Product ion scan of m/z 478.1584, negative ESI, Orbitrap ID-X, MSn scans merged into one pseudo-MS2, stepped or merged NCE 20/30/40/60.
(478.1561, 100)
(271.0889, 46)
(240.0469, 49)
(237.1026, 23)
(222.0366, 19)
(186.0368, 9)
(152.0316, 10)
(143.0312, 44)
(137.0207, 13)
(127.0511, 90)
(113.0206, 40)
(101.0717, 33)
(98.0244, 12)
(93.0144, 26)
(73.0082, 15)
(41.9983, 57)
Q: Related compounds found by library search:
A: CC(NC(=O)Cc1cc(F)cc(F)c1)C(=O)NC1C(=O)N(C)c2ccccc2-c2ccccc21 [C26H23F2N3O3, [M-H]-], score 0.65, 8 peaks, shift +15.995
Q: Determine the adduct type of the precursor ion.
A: [M-H]-
Q: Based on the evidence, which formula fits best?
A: C26H23F2N3O4
Q: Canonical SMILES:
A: CC(NC(=O)C(O)c1cc(F)cc(F)c1)C(=O)NC1C(=O)N(C)c2ccccc2-c2ccccc21
